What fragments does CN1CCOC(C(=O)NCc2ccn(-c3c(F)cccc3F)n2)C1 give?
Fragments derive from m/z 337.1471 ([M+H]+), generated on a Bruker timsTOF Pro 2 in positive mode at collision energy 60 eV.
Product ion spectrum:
mass_to_charge = np.array([193.0582, 173.0516, 166.0471, 164.0313, 153.0396, 148.0314, 146.0406, 140.0315, 126.0322, 120.0251, 113.0204, 100.0763])
rel = np.array([75, 18, 33, 8, 100, 15, 9, 85, 12, 25, 11, 35])
Collision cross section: 174.0
